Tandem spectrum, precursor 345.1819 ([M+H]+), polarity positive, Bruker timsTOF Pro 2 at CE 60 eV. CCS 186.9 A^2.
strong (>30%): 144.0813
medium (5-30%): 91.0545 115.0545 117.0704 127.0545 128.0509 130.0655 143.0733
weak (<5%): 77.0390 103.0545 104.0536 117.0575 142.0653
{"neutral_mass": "344.1736", "formula": "C19H24N2O4", "fragments": "144.0813 C10H10N+; 143.0733 C10H9N+; 130.0655 C9H8N+; 128.0509 C9H6N+; 127.0545 C10H7+; 115.0545 C9H7+; 77.0390 C6H5+", "smiles": "CCOC(=O)C1(O)CCN(C(=O)Cn2cc(C)c3ccccc32)CC1"}
